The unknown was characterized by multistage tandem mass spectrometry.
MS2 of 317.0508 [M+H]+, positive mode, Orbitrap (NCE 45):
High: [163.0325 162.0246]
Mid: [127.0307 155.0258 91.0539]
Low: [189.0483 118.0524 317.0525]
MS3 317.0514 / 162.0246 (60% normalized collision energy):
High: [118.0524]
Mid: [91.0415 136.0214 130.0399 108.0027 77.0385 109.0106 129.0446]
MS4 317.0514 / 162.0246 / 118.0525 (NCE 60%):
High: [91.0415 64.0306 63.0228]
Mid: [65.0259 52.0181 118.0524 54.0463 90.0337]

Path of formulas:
C16H14ClN2OS+, minus C8H8ClO gives C8H6N2S+, minus CS gives C7H6N2+
formula: C16H13ClN2OS
smiles: Clc1ccc(OCCSc2ncnc3ccccc23)cc1
